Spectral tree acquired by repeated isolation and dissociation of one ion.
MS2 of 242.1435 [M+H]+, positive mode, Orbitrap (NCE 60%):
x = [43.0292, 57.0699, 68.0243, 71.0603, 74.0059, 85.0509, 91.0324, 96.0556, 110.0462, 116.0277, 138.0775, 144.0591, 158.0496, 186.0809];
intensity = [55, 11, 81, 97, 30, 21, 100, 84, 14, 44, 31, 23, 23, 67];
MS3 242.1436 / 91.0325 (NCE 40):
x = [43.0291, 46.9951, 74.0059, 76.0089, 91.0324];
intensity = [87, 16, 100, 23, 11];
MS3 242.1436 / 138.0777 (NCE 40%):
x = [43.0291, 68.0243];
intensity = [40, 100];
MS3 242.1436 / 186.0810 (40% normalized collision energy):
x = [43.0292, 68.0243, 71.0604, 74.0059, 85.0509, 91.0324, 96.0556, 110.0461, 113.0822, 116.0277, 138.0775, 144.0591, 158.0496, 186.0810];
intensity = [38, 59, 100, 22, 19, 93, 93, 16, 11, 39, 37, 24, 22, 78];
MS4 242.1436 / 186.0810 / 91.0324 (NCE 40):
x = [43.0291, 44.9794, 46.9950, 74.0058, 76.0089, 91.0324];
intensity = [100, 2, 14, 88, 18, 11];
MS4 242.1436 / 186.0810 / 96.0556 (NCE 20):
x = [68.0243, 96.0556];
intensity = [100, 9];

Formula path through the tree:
C10H20N5S+, minus C5H12S gives C5H8N5+
C10H20N5S+, minus C4H8 gives C6H12N5S+
Anyone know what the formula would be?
C10H19N5S
Chemical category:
Triazines / 1,3,5-triazines
Candidate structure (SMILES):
CCNc1nc(NC(C)(C)C)nc(SC)n1
Annotated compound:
Terbutryn
